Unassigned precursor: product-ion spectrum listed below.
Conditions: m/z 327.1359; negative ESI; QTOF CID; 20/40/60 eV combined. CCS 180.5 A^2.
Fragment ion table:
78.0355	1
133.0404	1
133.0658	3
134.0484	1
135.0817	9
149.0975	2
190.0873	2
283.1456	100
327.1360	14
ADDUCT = [M-H]-
NEUTRAL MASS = 328.1423
PRECURSOR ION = C18H19N2O4-
FORMULA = C18H20N2O4
SMILES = COc1cccc(C(C)(C)CNC(=O)c2cccc(C(=O)O)n2)c1
